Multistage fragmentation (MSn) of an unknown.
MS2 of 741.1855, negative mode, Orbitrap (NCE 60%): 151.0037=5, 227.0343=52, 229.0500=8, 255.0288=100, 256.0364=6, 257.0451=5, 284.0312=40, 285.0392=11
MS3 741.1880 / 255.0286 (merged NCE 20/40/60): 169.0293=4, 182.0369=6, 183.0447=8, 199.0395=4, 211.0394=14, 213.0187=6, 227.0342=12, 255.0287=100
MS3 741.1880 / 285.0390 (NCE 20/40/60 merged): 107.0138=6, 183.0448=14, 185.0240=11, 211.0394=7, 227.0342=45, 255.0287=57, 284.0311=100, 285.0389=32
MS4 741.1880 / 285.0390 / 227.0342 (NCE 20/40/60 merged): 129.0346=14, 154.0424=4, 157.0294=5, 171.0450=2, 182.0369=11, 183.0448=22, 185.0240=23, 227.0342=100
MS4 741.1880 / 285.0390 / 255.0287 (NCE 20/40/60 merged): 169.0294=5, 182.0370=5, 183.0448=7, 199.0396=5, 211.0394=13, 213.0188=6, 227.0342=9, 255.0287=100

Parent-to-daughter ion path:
C32H37O20-, minus C18H30O15 gives C14H7O5-
C32H37O20-, minus C17H28O14 gives C15H9O6-, minus C2H2O2 gives C13H7O4-
C32H37O20-, minus C17H28O14 gives C15H9O6-, minus CH2O gives C14H7O5-
ADDUCT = [M-H]-
FORMULA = C32H38O20
CLASS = Phenylpropanoids and polyketides > Flavonoids > Flavonoid glycosides
SMILES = O=c1c(OC2OC(CO)C(O)C(OC3OC(CO)C(O)C(O)C3OC3OCC(O)C(O)C3O)C2O)c(-c2ccc(O)cc2)oc2cc(O)cc(O)c12
